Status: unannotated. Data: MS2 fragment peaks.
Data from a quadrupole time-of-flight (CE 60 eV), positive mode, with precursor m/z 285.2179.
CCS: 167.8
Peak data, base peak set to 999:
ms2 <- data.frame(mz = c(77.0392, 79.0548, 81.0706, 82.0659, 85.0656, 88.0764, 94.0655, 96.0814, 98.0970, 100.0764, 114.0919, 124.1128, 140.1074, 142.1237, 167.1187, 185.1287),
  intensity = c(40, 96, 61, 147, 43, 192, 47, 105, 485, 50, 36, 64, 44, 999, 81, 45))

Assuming [M+H]+, what neutral mass results? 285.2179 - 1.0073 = 284.2106 Da.
A 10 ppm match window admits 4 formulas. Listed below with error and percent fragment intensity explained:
C15H28N2O3 +2.2 ppm, 98%
C13H25FN6 -6.5 ppm, 46%
C15H28F4 -7.4 ppm, 0%
C8H25FN8O2 +7.6 ppm, 13%
m/z 142.1237 -> C8H16NO+ (from C15H28N2O3); no match within C13H25FN6.
On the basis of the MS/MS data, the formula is C15H28N2O3 (+2.2 ppm; 3 rings and double bonds).
Formulas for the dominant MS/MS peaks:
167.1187 C9H15N2O+, loss of C6H14O2
142.1237 C8H16NO+, loss of C7H13NO2
98.0970 C6H12N+, loss of C9H17NO3
96.0814 C6H10N+, loss of C9H19NO3
88.0764 C4H10NO+, loss of C11H19NO2
82.0659 C5H8N+, loss of C10H21NO3
79.0548 C6H7+, loss of C9H22N2O3
Assign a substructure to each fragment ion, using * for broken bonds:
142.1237 *CC1CCN(CCO)CC1
82.0659 *C1CCN(*)CC1
Best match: COC1(CC(=O)NCC2CCN(CCO)CC2)CCC1 [C15H28N2O3]
